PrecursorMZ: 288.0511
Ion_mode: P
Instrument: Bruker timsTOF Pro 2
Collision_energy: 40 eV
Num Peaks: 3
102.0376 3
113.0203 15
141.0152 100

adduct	[M+H]+
candidate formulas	C9H12F3NO4S (-0.3 ppm), C12H11F2NO3S (+3.7 ppm), C12H14FNO2S2 (-4.1 ppm); 42 CHNOPSFCl formulas within 10 ppm
formula	C12H11F2NO3S
precursor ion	C12H12F2NO3S+
fragments	141.0152 C7H3F2O+; 113.0203 C6H3F2+; 102.0376 C4H8NS+
groups	carboxylic acid, amide, thioether, benzene ring, aryl fluoride
smiles	O=C(NC1(C(=O)O)CCSC1)c1cc(F)ccc1F
